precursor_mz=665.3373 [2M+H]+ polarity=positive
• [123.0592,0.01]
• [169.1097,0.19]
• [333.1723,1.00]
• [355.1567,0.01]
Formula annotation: C17H21FN4O2. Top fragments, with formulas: 333.1723 C17H22FN4O2+. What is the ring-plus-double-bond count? 9. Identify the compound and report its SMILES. CC(CC(=O)N1CCCC(c2nc(=O)[nH][nH]2)C1)c1ccc(F)cc1. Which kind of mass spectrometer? Bruker timsTOF Pro 2. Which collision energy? 40 eV. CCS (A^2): 238.6.
